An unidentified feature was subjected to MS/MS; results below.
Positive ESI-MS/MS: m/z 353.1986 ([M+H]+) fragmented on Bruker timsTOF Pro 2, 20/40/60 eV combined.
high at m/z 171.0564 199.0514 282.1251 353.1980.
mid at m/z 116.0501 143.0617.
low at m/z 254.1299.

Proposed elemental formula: C20H24N4O2. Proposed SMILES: c1ccc(C(=O)N2CCCC2CN2CCCC2)cc1Oc1cnccn1.
